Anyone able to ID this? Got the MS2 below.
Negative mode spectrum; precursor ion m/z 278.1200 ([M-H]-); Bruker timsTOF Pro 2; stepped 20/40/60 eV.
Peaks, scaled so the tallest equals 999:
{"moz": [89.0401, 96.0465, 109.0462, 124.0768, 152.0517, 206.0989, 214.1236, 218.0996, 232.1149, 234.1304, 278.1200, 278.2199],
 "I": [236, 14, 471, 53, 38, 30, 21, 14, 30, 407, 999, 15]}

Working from [M-H]-: M = 278.1200 + 1.0073 = 279.1273 Da.
18 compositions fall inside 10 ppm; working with C15H18FNO3 (+0.7 ppm; RDBE 7).
My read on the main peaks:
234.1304 C14H17FNO-, loss of carbon dioxide (CO2)
152.0517 C8H7FNO-, loss of C7H10O2
124.0768 C7H10NO-, loss of C8H7FO2
109.0462 C7H6F-, loss of C8H11NO3
89.0401 C7H5-, loss of C8H12FNO3
Substructure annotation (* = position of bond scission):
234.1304 *CC1CCN(C(=O)c2cccc(F)c2C)CC1
152.0517 *N(*)C(=O)c1cccc(F)c1C
109.0462 *c1cccc(F)c1C
89.0401 *c1cccc(*)c1C
Our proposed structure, Cc1c(F)cccc1C(=O)N1CCC(CC(=O)O)CC1, matches the formula C15H18FNO3.
